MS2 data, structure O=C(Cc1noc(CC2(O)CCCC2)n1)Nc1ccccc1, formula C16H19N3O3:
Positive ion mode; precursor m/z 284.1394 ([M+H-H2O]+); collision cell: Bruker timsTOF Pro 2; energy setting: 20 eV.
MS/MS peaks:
  (79.0549,5) "C6H7+"
  (81.0703,11) "C6H9+"
  (93.0578,5) "C6H7N+"
  (94.0656,100) "C6H8N+"
  (97.0411,5) "C4H5N2O+"
  (109.0651,9)
  (120.0448,7) "C7H6NO+"
  (124.0755,5)
  (126.0915,7)
  (131.0605,7) "C8H7N2+"
  (132.0447,5) "C8H6NO+"
  (148.0885,6)
  (159.0551,16)
  (163.0879,22) "C9H11N2O+"
  (165.1021,28) "C9H13N2O+"
  (176.0822,59) "C9H10N3O+"
  (191.0819,41) "C10H11N2O2+"
  (202.0608,86) "C10H8N3O2+"
  (266.1293,73) "C16H16N3O+"
  (284.1395,64) "C16H18N3O2+"
